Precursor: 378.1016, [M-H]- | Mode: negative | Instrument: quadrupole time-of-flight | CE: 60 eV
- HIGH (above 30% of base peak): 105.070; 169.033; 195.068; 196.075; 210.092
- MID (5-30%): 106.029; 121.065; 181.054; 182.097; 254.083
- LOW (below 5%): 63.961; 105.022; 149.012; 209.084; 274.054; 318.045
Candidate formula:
C18H21NO6S
Output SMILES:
CCc1ccc(S(=O)(=O)Nc2ccc(C(=O)O)cc2OCCCO)cc1
